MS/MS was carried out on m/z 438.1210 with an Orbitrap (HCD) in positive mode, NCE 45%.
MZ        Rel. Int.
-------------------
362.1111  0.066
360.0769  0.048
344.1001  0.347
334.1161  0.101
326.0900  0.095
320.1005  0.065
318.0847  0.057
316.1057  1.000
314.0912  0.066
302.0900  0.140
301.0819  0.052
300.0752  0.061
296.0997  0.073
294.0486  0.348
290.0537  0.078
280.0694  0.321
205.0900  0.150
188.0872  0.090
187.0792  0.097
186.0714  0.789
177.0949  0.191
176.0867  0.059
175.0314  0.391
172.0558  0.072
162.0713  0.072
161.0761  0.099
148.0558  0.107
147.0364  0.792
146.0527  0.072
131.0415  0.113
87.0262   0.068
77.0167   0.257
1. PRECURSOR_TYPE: [M+H]+
2. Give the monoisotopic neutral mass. 437.1133
3. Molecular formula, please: C19H18F3N5O2S
4. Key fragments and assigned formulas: 344.1001 C18H13F3N3O+; 316.1057 C17H13F3N3+; 186.0714 C12H9FN+
5. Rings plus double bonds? 12
6. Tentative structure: Fc1ccc(NC(=O)c2cnc(C(F)F)cn2)cc1C12COC(C)C1CSC(N)=N2
7. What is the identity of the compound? Elenbecestat
